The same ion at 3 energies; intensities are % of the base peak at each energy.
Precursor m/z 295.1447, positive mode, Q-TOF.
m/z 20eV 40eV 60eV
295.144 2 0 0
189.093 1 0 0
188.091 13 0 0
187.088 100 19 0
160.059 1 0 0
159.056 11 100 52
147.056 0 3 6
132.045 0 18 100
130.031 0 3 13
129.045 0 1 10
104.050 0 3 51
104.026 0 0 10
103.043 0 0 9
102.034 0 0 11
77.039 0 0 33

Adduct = [M+H]+
Fragments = 187.088 C11H11N2O+; 159.056 C9H7N2O+; 130.031 C8H4NO+; 129.045 C8H5N2+; 77.039 C6H5+
Formula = C18H18N2O2
Smiles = n1(CCCOc2cccc(C)c2)ncc2ccccc2c1=O
